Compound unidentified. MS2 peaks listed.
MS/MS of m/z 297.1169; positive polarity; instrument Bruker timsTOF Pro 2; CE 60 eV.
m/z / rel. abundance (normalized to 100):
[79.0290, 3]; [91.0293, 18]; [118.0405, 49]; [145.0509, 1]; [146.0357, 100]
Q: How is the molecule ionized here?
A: [M+H]+
Q: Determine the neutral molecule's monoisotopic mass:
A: 296.1085
Q: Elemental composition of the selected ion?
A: C13H15F2N4O2+
Q: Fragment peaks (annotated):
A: 118.0405 C6H4N3+
Q: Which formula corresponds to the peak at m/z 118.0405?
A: C6H4N3+
Q: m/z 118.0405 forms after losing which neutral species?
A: C7H11F2NO2
Q: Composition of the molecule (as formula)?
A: C13H14F2N4O2
Q: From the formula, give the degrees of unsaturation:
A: 8
Q: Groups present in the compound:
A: amide, alcohol, pyrazole, pyrimidine
Q: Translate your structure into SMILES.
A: O=C(NC1CCCC(F)(F)C1O)c1cnn2cccnc12
